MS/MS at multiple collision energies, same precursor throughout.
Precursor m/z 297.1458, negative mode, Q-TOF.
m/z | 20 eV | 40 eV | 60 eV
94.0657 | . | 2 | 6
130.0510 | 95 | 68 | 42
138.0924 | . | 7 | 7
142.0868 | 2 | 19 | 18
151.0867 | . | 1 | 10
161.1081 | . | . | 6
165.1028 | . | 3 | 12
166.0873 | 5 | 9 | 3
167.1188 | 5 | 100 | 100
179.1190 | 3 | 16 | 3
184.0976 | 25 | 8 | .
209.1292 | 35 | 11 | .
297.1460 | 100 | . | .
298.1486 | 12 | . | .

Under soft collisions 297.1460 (C14H21N2O5-) leads; under hard collisions 167.1188 (C9H15N2O-) leads.
- State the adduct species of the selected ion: [M-H]-
- Which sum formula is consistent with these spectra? C14H22N2O5
- Give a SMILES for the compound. C1COC(C(=O)O)CN1C(=O)C(NC(C)=O)C1CCCC1
